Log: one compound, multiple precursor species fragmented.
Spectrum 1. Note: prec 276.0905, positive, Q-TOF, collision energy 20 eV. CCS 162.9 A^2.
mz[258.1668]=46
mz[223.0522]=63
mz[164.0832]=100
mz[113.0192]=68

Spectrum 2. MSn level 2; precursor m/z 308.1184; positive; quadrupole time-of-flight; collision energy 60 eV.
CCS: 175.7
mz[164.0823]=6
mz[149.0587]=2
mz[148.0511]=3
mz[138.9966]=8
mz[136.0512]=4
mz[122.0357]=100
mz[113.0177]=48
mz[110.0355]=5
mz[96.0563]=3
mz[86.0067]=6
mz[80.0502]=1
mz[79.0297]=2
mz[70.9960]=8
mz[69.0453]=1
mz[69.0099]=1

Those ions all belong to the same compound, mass 307.1094 from 276.0905 as [M+H-CH3OH]+; 307.1111 from 308.1184 as [M+H]+.
Formula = C13H17N5O2S
Fragments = from the [M+H]+ precursor, 164.0823 C8H10N3O+; 138.9966 C5H3N2OS+; 122.0357 C5H4N3O+; 113.0177 C4H5N2S+; 86.0067 C3H4NS+
Smiles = O(C)Cc1csc(NC(=O)Nc2cc(C3CC3C)n[nH]2)n1
